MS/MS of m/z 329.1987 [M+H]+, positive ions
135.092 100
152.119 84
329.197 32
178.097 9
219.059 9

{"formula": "C18H24N4O2", "smiles": "c1cc(NC(=O)NCc2cn3c(n2)CCCC3)cc(OCCC)c1", "instrument": "Bruker timsTOF Pro 2", "collision_energy": "20 eV", "ccs": "191.6"}
